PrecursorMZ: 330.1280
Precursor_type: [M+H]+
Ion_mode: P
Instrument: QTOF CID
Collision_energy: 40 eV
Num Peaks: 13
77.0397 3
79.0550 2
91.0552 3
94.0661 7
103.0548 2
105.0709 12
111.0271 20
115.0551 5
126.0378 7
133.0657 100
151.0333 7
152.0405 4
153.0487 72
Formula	C17H19N3O2S
Smiles	Nc1nc2c(s1)CC(NC(=O)C1OCCc3ccccc31)CC2
